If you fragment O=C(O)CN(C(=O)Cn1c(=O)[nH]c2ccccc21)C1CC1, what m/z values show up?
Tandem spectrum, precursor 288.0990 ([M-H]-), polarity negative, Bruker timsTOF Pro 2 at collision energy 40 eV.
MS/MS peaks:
114.054:3[C5H8NO2-] 117.046:11[C7H5N2-] 133.041:15[C7H5N2O-] 145.041:100[C8H5N2O-] 147.056:3[C8H7N2O-]
Collision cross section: 165.9
